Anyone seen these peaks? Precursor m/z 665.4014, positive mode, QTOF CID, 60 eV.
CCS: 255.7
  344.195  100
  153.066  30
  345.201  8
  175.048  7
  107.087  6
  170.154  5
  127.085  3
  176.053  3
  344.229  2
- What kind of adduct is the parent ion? [2M+Na]+
- Anyone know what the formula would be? C17H27N3O3
- Calculated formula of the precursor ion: C34H54N6NaO6+
- Substructures: urea
- Candidate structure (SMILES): CC(C)C1N(C(=O)NCCc2cc(C)no2)CC12CCOCC2
